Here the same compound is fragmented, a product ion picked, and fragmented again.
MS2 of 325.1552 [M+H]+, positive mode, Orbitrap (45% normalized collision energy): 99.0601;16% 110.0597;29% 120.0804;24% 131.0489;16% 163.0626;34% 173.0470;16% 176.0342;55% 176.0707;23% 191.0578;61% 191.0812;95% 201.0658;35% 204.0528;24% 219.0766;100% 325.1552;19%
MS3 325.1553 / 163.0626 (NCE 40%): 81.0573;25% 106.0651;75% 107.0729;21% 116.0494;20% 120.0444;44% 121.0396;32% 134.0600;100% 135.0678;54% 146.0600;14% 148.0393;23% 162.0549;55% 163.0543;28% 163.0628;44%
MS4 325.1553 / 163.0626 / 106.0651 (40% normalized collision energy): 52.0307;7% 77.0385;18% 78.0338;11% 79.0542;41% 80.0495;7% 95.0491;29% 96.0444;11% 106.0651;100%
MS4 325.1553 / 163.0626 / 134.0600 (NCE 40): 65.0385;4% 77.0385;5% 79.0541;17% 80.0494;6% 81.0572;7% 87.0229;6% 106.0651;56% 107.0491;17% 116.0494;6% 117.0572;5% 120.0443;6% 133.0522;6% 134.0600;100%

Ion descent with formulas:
C19H21N2O3+, minus C10H12NO gives C9H9NO2+, minus C2HO2 gives C7H8N+
C19H21N2O3+, minus C10H12NO gives C9H9NO2+, minus CHO gives C8H8NO+
Question: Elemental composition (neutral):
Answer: C19H20N2O3
Question: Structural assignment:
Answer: O(C)c1c(OC)ccc2c1C(C)=NC(Cc1ccccc1)C(=O)N2
